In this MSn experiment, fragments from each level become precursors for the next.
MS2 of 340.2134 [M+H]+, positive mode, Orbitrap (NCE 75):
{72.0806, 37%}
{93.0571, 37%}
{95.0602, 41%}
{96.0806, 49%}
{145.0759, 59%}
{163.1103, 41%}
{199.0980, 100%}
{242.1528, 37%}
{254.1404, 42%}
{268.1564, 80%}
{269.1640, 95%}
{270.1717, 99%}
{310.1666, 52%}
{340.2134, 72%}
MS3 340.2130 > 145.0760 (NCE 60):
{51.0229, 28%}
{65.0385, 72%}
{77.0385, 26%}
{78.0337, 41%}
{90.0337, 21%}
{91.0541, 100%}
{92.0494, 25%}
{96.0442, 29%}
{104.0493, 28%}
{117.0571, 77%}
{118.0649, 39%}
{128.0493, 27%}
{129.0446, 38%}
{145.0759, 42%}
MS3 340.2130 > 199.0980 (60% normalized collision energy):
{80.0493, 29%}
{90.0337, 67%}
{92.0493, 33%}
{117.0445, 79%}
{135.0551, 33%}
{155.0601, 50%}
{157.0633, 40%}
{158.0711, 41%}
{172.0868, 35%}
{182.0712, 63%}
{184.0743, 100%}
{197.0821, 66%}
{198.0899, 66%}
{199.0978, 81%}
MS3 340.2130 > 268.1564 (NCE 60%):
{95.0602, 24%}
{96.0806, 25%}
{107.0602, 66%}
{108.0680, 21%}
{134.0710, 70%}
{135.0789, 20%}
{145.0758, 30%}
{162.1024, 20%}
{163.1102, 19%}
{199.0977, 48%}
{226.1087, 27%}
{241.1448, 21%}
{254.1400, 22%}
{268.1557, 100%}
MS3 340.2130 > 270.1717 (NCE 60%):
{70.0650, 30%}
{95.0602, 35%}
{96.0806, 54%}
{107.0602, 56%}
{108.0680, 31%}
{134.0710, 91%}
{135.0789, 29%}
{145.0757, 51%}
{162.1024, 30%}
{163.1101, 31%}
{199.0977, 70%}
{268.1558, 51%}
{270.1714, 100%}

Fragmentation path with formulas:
C19H26N5O+ -(C10H17N3O)-> C9H9N2+
C19H26N5O+ -(C8H15NO)-> C11H11N4+
C19H26N5O+ -(C4H8O)-> C15H18N5+
C19H26N5O+ -(C4H6O)-> C15H20N5+
Question: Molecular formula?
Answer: C19H25N5O
Question: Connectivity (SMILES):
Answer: CCCC(=O)Nc1ccc(Nc2nc(C)cc(N3CCCC3)n2)cc1
